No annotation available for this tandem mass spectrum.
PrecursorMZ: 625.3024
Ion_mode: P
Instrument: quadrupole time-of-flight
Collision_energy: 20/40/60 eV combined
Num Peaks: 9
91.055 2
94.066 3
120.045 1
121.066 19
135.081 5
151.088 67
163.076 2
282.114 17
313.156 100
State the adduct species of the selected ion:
[2M+H]+
Deduce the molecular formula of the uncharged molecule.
C18H20N2O3
Connectivity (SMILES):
CNC(=O)c1cccc(NC(=O)CCc2ccccc2OC)c1
Compound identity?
3-[3-(2-methoxyphenyl)propanamido]-N-methylbenzamide
